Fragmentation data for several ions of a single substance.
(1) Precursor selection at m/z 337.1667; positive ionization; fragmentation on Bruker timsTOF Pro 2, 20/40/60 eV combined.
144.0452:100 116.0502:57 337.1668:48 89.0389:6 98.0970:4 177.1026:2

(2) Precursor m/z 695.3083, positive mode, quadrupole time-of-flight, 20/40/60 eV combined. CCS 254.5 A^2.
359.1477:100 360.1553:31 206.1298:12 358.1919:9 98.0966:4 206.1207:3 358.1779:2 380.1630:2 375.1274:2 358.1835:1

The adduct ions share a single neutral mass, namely 336.1594 from 337.1667 as [M+H]+, 336.1595 from 695.3083 as [2M+Na]+.
{"formula": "C19H20N4O2", "fragments": "from the [M+H]+ precursor, 144.0452 C9H6NO+, 116.0502 C8H6N+", "smiles": "O=C(NCc1cccc(N2CCOCC2)n1)c1ccc2cc[nH]c2c1"}
